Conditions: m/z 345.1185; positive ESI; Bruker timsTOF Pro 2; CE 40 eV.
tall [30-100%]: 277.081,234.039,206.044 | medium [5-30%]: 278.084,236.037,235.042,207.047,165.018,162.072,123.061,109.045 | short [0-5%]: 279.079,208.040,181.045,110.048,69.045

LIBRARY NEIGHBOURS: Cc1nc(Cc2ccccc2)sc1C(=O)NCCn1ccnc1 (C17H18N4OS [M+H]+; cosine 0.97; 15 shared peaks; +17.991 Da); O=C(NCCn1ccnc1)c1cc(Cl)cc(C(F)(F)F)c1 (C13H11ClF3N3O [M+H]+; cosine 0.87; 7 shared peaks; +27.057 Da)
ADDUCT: [M+H]+
FORMULA: C17H17FN4OS
FRAGMENTS: 277.081 C14H14FN2OS+; 234.039 C12H9FNOS+; 206.044 C11H9FNS+; 109.045 C7H6F+
SMILES: Cc1nc(Cc2ccc(F)cc2)sc1C(=O)NCCn1ccnc1
NAME: 2-[(4-fluorophenyl)methyl]-N-[2-(1H-imidazol-1-yl)ethyl]-4-methyl-1,3-thiazole-5-carboxamide
